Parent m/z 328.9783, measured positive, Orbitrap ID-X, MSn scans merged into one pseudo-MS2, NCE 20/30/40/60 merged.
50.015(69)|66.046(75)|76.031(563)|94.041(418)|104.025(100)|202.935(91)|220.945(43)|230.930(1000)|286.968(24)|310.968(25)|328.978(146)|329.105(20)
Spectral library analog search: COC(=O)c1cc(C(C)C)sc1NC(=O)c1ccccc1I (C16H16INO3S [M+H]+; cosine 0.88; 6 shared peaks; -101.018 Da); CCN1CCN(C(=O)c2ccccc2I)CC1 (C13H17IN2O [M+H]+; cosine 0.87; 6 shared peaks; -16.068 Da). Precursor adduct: [M+H]+. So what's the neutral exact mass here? 327.9709. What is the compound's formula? C11H9IN2O2. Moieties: amide, benzene ring. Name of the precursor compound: 2-iodo-N-(5-methyl-1,2-oxazol-3-yl)benzamide. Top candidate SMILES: Cc1cc(NC(=O)c2ccccc2I)no1.
